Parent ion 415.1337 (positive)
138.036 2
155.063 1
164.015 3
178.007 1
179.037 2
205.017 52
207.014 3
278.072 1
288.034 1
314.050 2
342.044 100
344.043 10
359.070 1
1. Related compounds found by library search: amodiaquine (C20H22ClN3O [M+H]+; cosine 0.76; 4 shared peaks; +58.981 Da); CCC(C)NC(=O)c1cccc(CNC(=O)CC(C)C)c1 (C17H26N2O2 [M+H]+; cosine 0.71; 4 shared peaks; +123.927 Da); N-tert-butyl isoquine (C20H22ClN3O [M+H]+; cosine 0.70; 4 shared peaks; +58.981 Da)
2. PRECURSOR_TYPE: [M+H]+
3. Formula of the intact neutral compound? C21H20ClFN4O2
4. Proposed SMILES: CC(C)(C)n1cc(C(=O)Nc2ccc(F)c(C(N)=O)c2)c(-c2ccccc2Cl)n1
5. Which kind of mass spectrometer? Bruker timsTOF Pro 2
6. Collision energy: 40 eV
7. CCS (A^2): 209.7
